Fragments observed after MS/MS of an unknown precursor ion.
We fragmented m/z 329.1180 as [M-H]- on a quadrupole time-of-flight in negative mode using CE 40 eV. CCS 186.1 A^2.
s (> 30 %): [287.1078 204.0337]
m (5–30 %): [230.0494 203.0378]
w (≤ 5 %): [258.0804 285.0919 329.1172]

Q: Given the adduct [M-H]-, what is the neutral mass? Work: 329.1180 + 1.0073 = 330.1253 Da.
Formula: C17H19ClN4O, +1.6 ppm, RDBE 10 (one of 65 candidates at 10 ppm).
How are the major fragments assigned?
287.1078 C15H16ClN4-, loss of ketene (C2H2O)
230.0494 C12H9ClN3-, loss of C5H9NO
204.0337 C10H7ClN3-, loss of C7H11NO
203.0378 C11H8ClN2-, loss of C6H10N2O
Identified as CC(=O)N1CCC(Nc2cc(-c3cccc(Cl)c3)ncn2)CC1 (molecular formula C17H19ClN4O).
